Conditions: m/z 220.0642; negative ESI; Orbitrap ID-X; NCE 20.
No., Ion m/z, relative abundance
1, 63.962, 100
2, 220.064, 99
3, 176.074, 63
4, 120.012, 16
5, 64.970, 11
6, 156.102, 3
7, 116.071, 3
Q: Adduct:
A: [M-H]-
Q: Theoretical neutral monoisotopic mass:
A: 221.0722
Q: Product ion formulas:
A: 176.074 C7H14NO2S-; 120.012 C3H6NO2S-; 64.970 HO2S-; 63.962 O2S-
Q: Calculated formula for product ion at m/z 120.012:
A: C3H6NO2S-
Q: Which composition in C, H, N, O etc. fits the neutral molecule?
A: C8H15NO4S
Q: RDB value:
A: 2
Q: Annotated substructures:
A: carboxylic acid, sulfonamide
Q: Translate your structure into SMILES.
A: CC(C)C(C(=O)O)N1CCCS1(=O)=O
